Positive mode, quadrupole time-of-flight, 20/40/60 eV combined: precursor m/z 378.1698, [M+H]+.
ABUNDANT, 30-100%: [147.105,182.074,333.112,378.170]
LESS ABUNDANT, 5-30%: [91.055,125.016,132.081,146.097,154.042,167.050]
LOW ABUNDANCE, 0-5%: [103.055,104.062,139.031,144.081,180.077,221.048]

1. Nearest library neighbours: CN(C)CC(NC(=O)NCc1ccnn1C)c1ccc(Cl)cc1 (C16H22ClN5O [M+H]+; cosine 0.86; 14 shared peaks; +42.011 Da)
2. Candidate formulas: C18H24ClN5O2 (+1.8 ppm), C13H29F2N3O3S2 (+1.8 ppm), C12H25F2N3O8 (+4.1 ppm), C15H28ClN5O2S (-7.2 ppm), C17H29FNO3PS (+9.4 ppm); 83 CHNOPSFCl formulas within 10 ppm
3. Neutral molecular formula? C18H24ClN5O2
4. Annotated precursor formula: C18H25ClN5O2+
5. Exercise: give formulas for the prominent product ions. 333.112 C16H18ClN4O2+, 182.074 C10H13ClN+, 147.105 C10H13N+
6. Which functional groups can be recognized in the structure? amide; tertiary amine; benzene ring; aryl chloride
7. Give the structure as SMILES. CN(C)CC(NC(=O)c1cn(C2CCOCC2)nn1)c1ccc(Cl)cc1
